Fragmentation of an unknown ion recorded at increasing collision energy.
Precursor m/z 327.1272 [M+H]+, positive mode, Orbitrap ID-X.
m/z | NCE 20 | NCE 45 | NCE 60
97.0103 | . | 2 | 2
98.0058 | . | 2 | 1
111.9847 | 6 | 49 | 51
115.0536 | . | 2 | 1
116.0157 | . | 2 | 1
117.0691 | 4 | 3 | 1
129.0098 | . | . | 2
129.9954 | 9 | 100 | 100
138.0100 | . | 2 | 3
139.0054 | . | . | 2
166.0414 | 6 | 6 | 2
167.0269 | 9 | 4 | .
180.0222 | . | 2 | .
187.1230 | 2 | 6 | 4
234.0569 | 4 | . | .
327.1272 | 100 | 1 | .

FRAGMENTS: 111.9847 C4H2NOS+
FORMULA: C17H18N4OS
SMILES: CC(C)c1nc2ccccc2n1C1CN(C(=O)c2cscn2)C1
